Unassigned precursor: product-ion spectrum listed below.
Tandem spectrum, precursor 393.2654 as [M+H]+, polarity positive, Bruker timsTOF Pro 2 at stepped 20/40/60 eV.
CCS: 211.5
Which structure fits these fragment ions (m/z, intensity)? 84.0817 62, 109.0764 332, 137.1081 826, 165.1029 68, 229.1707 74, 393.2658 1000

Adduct [M+H]+ -> M = 393.2654 - 1.0073 = 392.2581 Da
29 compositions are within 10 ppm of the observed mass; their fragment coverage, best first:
C24H32N4O +1.3 ppm, 95%
C21H33FN4O2 -1.6 ppm, 95%
C14H30F2N10O +2.3 ppm, 95%
C22H37N2O2P -2.9 ppm, 95%
Rather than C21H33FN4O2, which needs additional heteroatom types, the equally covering C24H32N4O is selected (+1.3 ppm, RDBE 11).
So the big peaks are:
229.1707 C15H21N2+, loss of C9H12N2O
165.1029 C9H13N2O+, loss of C15H20N2
137.1081 C8H13N2+, loss of C16H20N2O
109.0764 C6H9N2+, loss of C18H24N2O
84.0817 C5H10N+, loss of C19H23N3O; tetrahydropyridinium (piperidine type)
Suggested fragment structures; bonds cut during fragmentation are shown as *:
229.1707 *N1CCC(c2c[nH]c3c(CC)cccc23)CC1
165.1029 *C(=O)Cc1c(C)nn(CC)c1C
137.1081 *Cc1c(C)nn(CC)c1C
84.0817 *C1CCN(*)CC1
Structure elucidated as CCc1cccc2c(C3CCN(C(=O)Cc4c(C)nn(CC)c4C)CC3)c[nH]c12; its formula is C24H32N4O.
